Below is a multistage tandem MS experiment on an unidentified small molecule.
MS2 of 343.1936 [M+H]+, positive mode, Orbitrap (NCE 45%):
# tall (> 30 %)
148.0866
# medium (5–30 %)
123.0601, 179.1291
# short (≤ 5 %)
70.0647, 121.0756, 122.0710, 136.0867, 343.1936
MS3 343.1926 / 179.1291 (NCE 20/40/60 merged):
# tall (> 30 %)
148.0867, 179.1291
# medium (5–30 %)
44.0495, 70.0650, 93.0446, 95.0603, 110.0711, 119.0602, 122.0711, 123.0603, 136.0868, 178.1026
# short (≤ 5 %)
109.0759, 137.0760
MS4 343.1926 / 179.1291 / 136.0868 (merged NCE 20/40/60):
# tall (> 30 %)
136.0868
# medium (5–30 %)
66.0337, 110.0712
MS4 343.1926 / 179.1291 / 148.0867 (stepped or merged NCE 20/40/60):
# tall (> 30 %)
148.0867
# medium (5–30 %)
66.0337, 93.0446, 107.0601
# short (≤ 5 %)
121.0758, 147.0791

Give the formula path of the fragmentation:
C19H24FN4O+, minus C10H9FO gives C9H15N4+, minus C2H5N gives C7H10N3+
C19H24FN4O+, minus C10H9FO gives C9H15N4+, minus CH5N gives C8H10N3+
formula	C19H23FN4O
smiles	n1nc(C)ccc1N1CC(N(C)C(=O)CCc2ccc(F)c(C)c2)C1
